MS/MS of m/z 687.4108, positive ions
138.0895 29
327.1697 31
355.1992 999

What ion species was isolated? [2M+Na]+
Q: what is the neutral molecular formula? C19H28N2O3
Give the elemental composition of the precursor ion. C38H56N4NaO6+
Which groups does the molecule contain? alcohol, methoxy, urea, benzene ring
SMILES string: c1(OC)ccccc1C1(CNC(=O)N2CC(C(C)(C)O)C2)CCC1
Which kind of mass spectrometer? Bruker timsTOF Pro 2
CE: 60 eV
CCS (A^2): 260.5
